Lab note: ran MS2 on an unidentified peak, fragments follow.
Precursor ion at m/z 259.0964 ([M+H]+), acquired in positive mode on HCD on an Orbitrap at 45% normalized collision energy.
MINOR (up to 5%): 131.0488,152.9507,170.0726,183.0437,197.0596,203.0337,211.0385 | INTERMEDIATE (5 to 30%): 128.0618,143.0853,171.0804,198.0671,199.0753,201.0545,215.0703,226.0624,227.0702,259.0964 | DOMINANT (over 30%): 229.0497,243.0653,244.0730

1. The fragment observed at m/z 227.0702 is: C14H11O3+
2. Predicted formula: C15H14O4
3. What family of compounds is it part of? Phenylpropanoids and polyketides > Coumarins and derivatives > Pyranocoumarins
4. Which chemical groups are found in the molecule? methoxy, benzene ring
5. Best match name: Luvangetin
6. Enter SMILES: COc1c2c(cc3ccc(=O)oc13)C=CC(C)(C)O2
